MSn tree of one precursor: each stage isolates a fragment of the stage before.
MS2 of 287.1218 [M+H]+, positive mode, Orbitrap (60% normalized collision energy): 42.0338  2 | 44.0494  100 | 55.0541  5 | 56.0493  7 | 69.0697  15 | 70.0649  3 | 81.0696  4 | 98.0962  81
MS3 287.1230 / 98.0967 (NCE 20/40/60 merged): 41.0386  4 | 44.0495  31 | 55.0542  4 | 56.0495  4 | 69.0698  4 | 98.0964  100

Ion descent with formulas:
C13H20FN2O2S+, minus C7H8FNO2S gives C6H12N+
{"formula": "C13H19FN2O2S", "smiles": "CN(C1CCCNCC1)S(=O)(=O)c1cccc(F)c1"}
